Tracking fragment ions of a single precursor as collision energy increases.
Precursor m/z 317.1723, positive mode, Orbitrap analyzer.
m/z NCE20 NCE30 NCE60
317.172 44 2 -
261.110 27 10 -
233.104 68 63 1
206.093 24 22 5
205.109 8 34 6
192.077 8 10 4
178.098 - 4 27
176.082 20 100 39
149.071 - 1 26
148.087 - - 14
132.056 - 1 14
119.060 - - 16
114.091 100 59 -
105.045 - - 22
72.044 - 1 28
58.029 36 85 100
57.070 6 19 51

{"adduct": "[M+H]+", "formula": "C15H20N6O2", "smiles": "CN(C)C(=O)c1ccnc(NC(=O)c2cn(C(C)(C)C)nn2)c1"}
